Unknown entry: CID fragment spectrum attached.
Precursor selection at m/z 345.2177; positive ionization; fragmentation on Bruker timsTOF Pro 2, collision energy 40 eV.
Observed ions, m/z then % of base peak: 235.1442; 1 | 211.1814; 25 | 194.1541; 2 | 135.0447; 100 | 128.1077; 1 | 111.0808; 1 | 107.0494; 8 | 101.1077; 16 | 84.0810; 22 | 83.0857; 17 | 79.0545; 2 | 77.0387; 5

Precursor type [M+H]+; M(neutral) = 345.2177 - 1.0073 = 344.2104 Da.
Within 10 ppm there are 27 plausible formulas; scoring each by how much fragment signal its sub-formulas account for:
C13H28N8OS -0.7 ppm, 100%
C20H28N2O3 +1.3 ppm, 100%
C15H29ClN6O +3.7 ppm, 100%
C14H29N6O2P +4.2 ppm, 100%
Tie-break: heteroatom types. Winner C20H28N2O3 (+1.3 ppm, RDBE 8); runner-up C13H28N8OS needs more element kinds.
Fragments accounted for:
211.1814 C12H23N2O+, loss of C8H6O2
135.0447 C8H7O2+, loss of C12H22N2O
101.1077 C5H13N2+, loss of C15H16O3
84.0810 C5H10N+, loss of C15H19NO3; tetrahydropyridinium (piperidine type)
83.0857 C6H11+, loss of C14H18N2O3
Interpreted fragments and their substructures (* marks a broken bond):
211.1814 *N1CCC(NC(=O)C2CCCCC2)CC1
135.0447 *C(=O)c1cc(C)ccc1O
101.1077 *NC1CCN(*)CC1
84.0810 *C1CCN(*)CC1
Name: N-[1-(2-hydroxy-5-methylbenzoyl)piperidin-4-yl]cyclohexanecarboxamide; Formula: C20H28N2O3; SMILES: Cc1ccc(O)c(C(=O)N2CCC(NC(=O)C3CCCCC3)CC2)c1
